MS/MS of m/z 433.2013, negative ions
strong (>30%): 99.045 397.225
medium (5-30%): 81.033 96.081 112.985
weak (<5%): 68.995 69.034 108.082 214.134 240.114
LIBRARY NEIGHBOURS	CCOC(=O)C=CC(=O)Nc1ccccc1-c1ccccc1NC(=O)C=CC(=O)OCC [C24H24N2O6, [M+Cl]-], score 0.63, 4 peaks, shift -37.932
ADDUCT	[M+Cl]-
NEUTRAL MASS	398.2318
CANDIDATE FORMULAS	C22H30N4O3 (+0.3 ppm), C19H39FO3S2 (-1.4 ppm), C16H36Cl2N6O (-2.2 ppm), C21H34O7 (+3.6 ppm); 30 CHNOPSFCl formulas within 5 ppm
FORMULA	C22H30N4O3
SMILES	CC(C)c1ccc(Cn2nccc2NC(=O)N2CCOC3(CCCOC3)C2)cc1
INSTRUMENT	Orbitrap ID-X
COLLISION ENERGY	NCE 15/20/60 merged
